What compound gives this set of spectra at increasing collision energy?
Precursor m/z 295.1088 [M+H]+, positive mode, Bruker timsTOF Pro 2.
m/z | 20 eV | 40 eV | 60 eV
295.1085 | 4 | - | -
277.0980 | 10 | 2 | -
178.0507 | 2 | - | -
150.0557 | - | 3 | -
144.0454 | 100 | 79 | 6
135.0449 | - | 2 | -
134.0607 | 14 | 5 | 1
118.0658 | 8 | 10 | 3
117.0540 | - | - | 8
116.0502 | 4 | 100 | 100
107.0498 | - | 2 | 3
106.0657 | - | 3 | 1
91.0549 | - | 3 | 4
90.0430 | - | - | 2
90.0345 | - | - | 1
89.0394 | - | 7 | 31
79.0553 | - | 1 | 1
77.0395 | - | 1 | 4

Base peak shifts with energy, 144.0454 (C9H6NO+) first, then 116.0502 (C8H6N+) at the top of the ramp.
Q: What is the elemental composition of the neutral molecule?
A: C17H14N2O3
Q: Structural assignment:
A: Cc1ccc(C(=O)O)cc1NC(=O)c1cccc2cc[nH]c12
